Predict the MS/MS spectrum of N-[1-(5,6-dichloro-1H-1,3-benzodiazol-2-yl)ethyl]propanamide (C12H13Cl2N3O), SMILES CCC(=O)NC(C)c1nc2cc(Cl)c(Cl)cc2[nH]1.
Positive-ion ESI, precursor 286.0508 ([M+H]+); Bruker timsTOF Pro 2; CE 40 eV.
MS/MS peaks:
132.9609 3
159.9720 11
177.0215 6
178.0294 28
186.9827 8
212.9985 100
Ion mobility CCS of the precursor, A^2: 165.4
